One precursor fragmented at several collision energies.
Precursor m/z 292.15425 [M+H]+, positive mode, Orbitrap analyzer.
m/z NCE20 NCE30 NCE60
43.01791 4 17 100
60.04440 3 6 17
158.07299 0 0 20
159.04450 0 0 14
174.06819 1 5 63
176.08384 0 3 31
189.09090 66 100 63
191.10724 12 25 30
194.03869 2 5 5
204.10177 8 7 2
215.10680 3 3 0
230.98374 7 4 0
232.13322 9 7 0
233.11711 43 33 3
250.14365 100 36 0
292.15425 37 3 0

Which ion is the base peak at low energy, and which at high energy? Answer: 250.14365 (C14H20NO3+) and 43.01791 (C2H3O+), respectively.
Dominant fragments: 250.14365 C14H20NO3+; 233.11711 C14H17O3+; 191.10724 C12H15O2+; 189.09090 C12H13O2+; 176.08384 C11H12O2+; 174.06819 C11H10O2+; 158.07299 C11H10O+; 60.04440 C2H6NO+. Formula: C16H21NO4. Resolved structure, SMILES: COc1ccc(OC)c2c1CCC(NC(C)=O)(C(C)=O)C2.
